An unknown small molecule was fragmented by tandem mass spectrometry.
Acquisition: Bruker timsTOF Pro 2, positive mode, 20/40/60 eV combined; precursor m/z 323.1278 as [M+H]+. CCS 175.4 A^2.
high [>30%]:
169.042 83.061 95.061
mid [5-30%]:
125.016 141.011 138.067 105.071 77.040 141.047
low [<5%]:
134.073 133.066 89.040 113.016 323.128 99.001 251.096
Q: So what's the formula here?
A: C15H19ClN4O2
Q: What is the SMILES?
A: CCOc1cc(Cl)ccc1CNC(=O)NCc1cnn(C)c1
Q: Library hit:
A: 1-[(4-chloro-2-ethoxyphenyl)methyl]-3-[(1-methyl-1H-pyrazol-4-yl)methyl]urea
